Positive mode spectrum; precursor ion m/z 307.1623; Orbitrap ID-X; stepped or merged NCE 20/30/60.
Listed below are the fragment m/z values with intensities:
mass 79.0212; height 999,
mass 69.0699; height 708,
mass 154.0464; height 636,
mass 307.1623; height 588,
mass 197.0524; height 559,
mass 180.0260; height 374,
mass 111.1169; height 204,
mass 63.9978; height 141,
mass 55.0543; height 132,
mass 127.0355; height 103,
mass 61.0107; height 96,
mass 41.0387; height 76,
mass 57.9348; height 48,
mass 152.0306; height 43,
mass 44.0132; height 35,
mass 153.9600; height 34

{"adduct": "[M+H]+", "neutral_mass": "306.1544", "precursor_ion": "C17H21F2N2O+", "fragments": "197.0524 C9H7F2N2O+; 154.0464 C8H6F2N+; 69.0699 C5H9+", "formula": "C17H20F2N2O", "rdbe": "8", "groups": "amide; benzene ring; indole; aryl fluoride", "smiles": "CC1(C)CCC(NC(=O)c2cc3c(F)cc(F)cc3[nH]2)CC1"}
